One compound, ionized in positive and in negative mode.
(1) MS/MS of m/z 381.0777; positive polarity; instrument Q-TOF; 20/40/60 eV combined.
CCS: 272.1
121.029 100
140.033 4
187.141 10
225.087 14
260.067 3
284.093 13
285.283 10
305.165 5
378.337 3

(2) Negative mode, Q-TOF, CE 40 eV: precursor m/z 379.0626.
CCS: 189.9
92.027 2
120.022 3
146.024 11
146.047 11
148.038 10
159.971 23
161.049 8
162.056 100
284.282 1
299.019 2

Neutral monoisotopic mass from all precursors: 380.0704 from 381.0777 as [M+H]+; 380.0699 from 379.0626 as [M-H]-.
Deduce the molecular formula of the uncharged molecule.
C18H18Cl2N2O3
Major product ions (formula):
from the [M-H]- precursor, 162.056 C9H8NO2-; 159.971 C6H4Cl2N-; 146.024 C8H4NO2-
Please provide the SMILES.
CCOc1ccc(C(=O)N(C)CC(=O)Nc2c(Cl)cccc2Cl)cc1
